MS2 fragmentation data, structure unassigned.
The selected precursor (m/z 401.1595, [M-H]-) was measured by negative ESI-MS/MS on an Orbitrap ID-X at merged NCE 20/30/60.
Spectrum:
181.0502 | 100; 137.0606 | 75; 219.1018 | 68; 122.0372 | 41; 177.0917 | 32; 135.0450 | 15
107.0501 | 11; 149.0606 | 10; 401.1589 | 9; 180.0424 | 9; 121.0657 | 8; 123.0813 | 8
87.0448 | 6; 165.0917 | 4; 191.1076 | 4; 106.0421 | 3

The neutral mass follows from [M-H]- as 401.1595 + 1.0073 = 402.1668 Da.
Q: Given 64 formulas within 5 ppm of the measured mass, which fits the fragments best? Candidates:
C16H27N4O6P -0.1 ppm, 100%
C17H27ClN4O5 -0.6 ppm, 100%
C22H26O7 -2.7 ppm, 100%
Parsimony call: C22H26O7 (-2.7 ppm, RDBE 10) beats C16H27N4O6P, which covers the fragments equally but needs more heteroatom kinds.
Fragment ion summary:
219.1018 C13H15O3-, loss of C9H10O4
181.0502 C9H9O4-, loss of C13H16O3
180.0424 C9H8O4-, loss of C13H17O3
177.0917 C11H13O2-, loss of C11H12O5
149.0606 C9H9O2-, loss of C13H16O5
137.0606 C8H9O2-, loss of C14H16O5
135.0450 C8H7O2-, loss of C14H18O5
122.0372 C7H6O2-, loss of C15H19O5
107.0501 C7H7O-, loss of C15H18O6
Substructures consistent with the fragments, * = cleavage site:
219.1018 *C1CC2=C(COC(CCC)=C2)C(=O)C1(C)O
181.0502 *OC(=O)c1c(C)cc(OC)cc1O
180.0424 *OC(=O)c1c(C)cc(OC)cc1O
137.0606 *c1c(C)cc(OC)cc1O
Solution: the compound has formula C22H26O7 and SMILES CCCC1=CC2=C(CO1)C(=O)C(C)(O)C(OC(=O)c1c(C)cc(OC)cc1O)C2.
Which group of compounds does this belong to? Organoheterocyclic compounds > Azaphilones
